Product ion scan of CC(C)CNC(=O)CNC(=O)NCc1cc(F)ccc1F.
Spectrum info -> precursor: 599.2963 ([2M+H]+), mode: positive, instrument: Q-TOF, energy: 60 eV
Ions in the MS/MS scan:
[74.0979, 8] C4H12N+
[101.0349, 6] C3H5N2O2+
[131.1189, 100] C6H15N2O+
[157.0973, 17] C7H13N2O2+
[227.0625, 3] C10H9F2N2O2+
